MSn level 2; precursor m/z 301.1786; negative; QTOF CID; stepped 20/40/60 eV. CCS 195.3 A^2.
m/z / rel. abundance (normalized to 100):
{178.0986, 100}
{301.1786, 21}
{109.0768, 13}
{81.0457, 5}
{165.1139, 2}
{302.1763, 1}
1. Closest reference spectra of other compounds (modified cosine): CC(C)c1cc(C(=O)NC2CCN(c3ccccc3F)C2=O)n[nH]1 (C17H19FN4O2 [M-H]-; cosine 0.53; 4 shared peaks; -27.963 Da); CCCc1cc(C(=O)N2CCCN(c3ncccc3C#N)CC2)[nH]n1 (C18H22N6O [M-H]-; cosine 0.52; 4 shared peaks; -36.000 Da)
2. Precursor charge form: [M-H]-
3. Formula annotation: C15H22N6O
4. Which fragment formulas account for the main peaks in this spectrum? 178.0986 C9H12N3O-, 109.0768 C6H9N2-, 81.0457 C4H5N2-
5. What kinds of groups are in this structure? amide, pyrazole
6. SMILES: n1nc2n(c1C(C)C)CCN(C(=O)c1cc(CCC)n[nH]1)C2
